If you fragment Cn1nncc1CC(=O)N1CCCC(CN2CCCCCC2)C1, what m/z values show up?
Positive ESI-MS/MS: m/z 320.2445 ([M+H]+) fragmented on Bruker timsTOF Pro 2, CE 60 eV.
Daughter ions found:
82.0653 49
84.0808 38
96.0444 54
98.0603 129
98.0966 192
112.1127 999
124.0508 244
152.1437 36
